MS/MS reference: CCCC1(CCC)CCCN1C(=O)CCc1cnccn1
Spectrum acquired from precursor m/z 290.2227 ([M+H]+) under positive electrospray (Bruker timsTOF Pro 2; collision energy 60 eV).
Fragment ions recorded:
abundant (> 30 %) at m/z 107.061 [C6H7N2+].
less abundant (5–30 %) at m/z 79.030 [C4H3N2+], 80.050 [C5H6N+], 135.056 [C7H7N2O+].
low abundance (≤ 5 %) at m/z 106.053 [C6H6N2+].
CCS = 172.3
